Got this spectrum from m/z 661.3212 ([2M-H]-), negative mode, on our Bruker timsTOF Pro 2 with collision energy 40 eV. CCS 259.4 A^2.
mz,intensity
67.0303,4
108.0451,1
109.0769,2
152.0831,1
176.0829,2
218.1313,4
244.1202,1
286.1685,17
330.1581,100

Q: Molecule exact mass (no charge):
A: 331.1644
Q: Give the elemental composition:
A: C16H21N5O3
Q: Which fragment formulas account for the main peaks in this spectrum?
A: 330.1581 C16H20N5O3-, 286.1685 C15H20N5O-, 218.1313 C12H16N3O-, 67.0303 C3H3N2-
Q: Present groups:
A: carboxylic acid; amide; piperidine; pyrazole
Q: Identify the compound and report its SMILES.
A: CCCn1nccc1C(=O)N1CCC(n2cc(C(=O)O)cn2)CC1
